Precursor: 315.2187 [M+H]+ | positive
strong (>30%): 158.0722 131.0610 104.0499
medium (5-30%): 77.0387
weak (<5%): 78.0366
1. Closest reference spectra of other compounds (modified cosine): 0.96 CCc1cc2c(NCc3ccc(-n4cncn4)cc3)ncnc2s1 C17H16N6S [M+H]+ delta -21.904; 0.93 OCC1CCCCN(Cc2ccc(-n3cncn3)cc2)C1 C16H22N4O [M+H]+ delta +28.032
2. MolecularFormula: C18H26N4O
3. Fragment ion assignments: 158.0722 C9H8N3+, 104.0499 C7H6N+, 77.0387 C6H5+
4. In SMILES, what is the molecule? COC(CNCc1ccc(-n2cncn2)cc1)C1CCCCC1
5. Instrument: Bruker timsTOF Pro 2
6. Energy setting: 40 eV
7. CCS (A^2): 186.9
